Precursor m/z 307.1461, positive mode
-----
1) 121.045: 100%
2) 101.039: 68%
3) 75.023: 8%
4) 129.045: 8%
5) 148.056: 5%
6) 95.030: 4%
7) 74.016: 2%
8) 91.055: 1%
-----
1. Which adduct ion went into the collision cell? [M+H]+
2. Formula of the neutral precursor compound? C16H19FN2O3
3. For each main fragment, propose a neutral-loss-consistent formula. 148.056 C9H7FN+, 95.030 C6H4F+, 75.023 C6H3+
4. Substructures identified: methoxy; tertiary amine; benzene ring; morpholine; aryl fluoride
5. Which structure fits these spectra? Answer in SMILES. COCC1CN(Cc2coc(-c3ccc(F)cc3)n2)CCO1
6. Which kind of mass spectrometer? Bruker timsTOF Pro 2
7. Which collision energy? 60 eV
8. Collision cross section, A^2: 169.8
